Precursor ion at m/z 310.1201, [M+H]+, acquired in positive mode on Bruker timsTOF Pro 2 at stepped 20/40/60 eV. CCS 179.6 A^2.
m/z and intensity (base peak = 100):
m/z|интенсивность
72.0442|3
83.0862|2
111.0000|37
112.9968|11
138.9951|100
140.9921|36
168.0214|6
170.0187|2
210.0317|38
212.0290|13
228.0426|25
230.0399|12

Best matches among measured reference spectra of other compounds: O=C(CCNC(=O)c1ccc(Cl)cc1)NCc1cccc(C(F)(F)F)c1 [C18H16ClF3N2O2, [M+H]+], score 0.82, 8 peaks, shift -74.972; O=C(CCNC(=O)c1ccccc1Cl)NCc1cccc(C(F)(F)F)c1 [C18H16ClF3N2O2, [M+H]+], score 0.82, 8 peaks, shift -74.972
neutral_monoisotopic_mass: 309.1132
Possible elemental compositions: C16H20ClNO3 (-1.1 ppm), C9H19F4N3O2S (-1.9 ppm), C9H20ClN7OS (-3.3 ppm), C12H21FNO5P (-4.3 ppm), C13H19F3NO2P (+7.4 ppm); 39 CHNOPSFCl formulas within 10 ppm
Give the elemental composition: C16H20ClNO3
MS2 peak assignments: 210.0317 C10H9ClNO2+; 138.9951 C7H4ClO+; 111.0000 C6H4Cl+
Annotated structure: O=C(CCNC(=O)c1ccc(Cl)cc1)OC1CCCCC1
